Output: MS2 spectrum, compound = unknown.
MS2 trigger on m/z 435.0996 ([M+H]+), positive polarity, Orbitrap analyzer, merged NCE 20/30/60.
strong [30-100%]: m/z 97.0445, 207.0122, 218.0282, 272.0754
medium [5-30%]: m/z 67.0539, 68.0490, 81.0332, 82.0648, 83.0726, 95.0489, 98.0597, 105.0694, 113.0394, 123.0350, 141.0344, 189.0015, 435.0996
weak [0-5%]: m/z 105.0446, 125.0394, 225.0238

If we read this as [M+H]+, the neutral should be 435.0996 - 1.0073 = 434.0923 Da.
Of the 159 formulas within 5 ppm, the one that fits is C18H18F4N2O4S (0.0 ppm, RDBE 9).
Major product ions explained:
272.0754 C12H15FNO3S+, loss of C6H4F3NO
218.0282 C8H9FNO3S+, loss of C10H10F3NO
189.0015 C7H6FO3S+, loss of C11H13F3N2O
113.0394 C6H6FO+, loss of C12H13F3N2O3S
98.0597 C5H8NO+, loss of C13H11F4NO3S
97.0445 C6H6F+, loss of C12H13F3N2O4S
83.0726 C5H9N+, loss of C13H10F4NO4S
81.0332 C5H5O+, loss of C13H14F4N2O3S
67.0539 C5H7+, loss of C13H12F4N2O4S
Substructure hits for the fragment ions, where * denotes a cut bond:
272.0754 *CC1CCN(S(=O)(=O)c2cc(F)ccc2OC)C1
189.0015 *S(=O)(=O)c1cc(F)ccc1OC
113.0394 *Oc1ccc(F)cc1*
98.0597 *OCC1CCN(*)C1
Annotated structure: 2-{[1-(5-fluoro-2-methoxybenzenesulfonyl)pyrrolidin-3-yl]methoxy}-6-(trifluoromethyl)pyridine (C18H18F4N2O4S), C(Oc1cccc(C(F)(F)F)n1)C1CCN(S(=O)(=O)c2cc(F)ccc2OC)C1
